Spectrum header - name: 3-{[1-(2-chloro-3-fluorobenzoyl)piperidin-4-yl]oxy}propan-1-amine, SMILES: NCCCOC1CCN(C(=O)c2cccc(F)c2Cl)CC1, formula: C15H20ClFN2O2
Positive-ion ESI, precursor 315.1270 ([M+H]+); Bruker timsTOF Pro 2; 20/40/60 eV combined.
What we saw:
ions <- data.frame(MZ = c(315.128, 240.059, 186.012, 156.987, 128.991, 108.984, 88.076),
  relInt = c(32.3, 22.6, 2.8, 100.0, 25.5, 3.9, 2.2),
  label = c("C15H21ClFN2O2+", "C12H12ClFNO+", "C8H6ClFNO+", "C7H3ClFO+", "C6H3ClF+", "C6H2Cl+", "C4H10NO+"))
